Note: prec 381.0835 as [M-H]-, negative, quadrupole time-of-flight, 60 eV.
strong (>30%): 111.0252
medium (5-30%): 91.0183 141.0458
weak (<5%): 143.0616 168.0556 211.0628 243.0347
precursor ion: C19H14FN4O2S-
formula: C19H15FN4O2S
groups: thioether; benzene ring; pyrazole; pyrimidine; aryl fluoride
smiles: O=c1[nH]c(SCCOc2ccc(F)cc2)nc2c1cnn2-c1ccccc1
name: 6-{[2-(4-fluorophenoxy)ethyl]sulfanyl}-1-phenyl-1H,4H,5H-pyrazolo[3,4-d]pyrimidin-4-one
